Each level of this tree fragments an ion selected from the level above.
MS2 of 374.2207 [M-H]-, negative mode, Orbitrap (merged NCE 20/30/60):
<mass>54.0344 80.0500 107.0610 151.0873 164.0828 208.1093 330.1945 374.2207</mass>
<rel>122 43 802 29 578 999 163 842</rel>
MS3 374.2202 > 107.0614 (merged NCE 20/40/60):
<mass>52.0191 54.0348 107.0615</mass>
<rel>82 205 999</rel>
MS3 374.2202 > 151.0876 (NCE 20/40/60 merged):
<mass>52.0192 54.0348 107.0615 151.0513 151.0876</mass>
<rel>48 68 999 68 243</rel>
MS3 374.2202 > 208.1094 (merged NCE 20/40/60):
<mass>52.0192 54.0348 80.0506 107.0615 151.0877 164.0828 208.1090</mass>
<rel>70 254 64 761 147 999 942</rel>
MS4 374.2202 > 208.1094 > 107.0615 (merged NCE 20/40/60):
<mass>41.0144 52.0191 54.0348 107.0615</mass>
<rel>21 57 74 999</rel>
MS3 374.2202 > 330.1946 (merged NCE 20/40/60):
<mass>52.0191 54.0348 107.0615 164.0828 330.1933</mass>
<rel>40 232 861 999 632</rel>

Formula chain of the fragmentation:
C19H28N5O3- -(C13H21N3O3)-> C6H7N2-
C19H28N5O3- -(C11H17N3O2)-> C8H11N2O-
C19H28N5O3- -(C9H14N2O)-> C10H14N3O2- -(C4H7NO2)-> C6H7N2-
C19H28N5O3- -(C2H4O)-> C17H24N5O2-
Which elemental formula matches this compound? C19H29N5O3
What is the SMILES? O=C(c1n[nH]c2c1CC(C)OC2C)N(C)Cc1c(C)nn(CCOC)c1C
